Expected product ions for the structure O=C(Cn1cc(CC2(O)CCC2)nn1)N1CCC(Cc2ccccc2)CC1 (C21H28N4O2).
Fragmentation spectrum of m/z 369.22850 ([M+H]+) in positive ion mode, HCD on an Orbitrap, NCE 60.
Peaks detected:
mz,intensity,formula
91.05405,999,C7H7+
82.06494,573,C5H8N+
120.08069,562,C8H10N+
56.04933,465,C3H6N+
174.12801,389,C12H16N+
188.14362,318,C13H18N+
70.06494,297,C4H8N+
129.06984,228,C10H9+
96.08059,193,C6H10N+
117.06979,180,C9H9+
131.08551,141,C10H11+
176.14348,129,C12H18N+
118.06508,114,C8H8N+
44.04939,112,C2H6N+
145.10124,81,C11H13+
93.06969,80,C7H9+
